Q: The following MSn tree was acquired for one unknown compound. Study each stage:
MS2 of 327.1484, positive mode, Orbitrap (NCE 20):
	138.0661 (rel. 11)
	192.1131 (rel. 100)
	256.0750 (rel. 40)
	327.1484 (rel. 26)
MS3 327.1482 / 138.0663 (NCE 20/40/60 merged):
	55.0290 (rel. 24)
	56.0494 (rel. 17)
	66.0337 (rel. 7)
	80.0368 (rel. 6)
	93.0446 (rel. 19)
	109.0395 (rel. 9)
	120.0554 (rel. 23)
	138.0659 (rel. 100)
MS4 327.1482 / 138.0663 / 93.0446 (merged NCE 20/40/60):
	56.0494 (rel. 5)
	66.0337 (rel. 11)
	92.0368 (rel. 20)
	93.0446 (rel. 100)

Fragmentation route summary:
C14H23N4O3S+, minus C8H15NO2S gives C6H8N3O+, minus CH3NO gives C5H5N2+
Q: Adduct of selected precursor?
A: [M+H]+
Q: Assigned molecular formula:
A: C14H22N4O3S
Q: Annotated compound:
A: {2-[4-(pyrrolidine-1-sulfonyl)piperidin-1-yl]pyrimidin-4-yl}methanol
Q: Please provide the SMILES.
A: O=S(=O)(C1CCN(c2nccc(CO)n2)CC1)N1CCCC1
